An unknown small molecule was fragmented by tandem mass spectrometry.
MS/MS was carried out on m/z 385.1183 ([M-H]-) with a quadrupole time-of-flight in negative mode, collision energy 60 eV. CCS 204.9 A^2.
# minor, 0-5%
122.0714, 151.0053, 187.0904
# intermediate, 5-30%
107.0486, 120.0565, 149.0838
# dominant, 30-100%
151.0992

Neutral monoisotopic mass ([M-H]-): 385.1183 + 1.0073 = 386.1256 Da
Mass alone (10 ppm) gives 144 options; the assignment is C18H19ClN6O2, error -0.6 ppm, RDBE 12.
Explaining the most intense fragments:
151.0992 C7H11N4-, loss of C11H7ClN2O2
149.0838 C7H9N4-, loss of C11H9ClN2O2
120.0565 C6H6N3-, loss of C12H12ClN3O2
107.0486 C7H7O-, loss of C11H11ClN6O
Annotation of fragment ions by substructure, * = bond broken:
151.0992 *N1CCC(c2nnc[nH]2)CC1
149.0838 *N1CCC(c2nnc[nH]2)CC1
Answer: C18H19ClN6O2, O=C(CCc1nc(-c2ccc(Cl)cc2)no1)N1CCC(c2nnc[nH]2)CC1
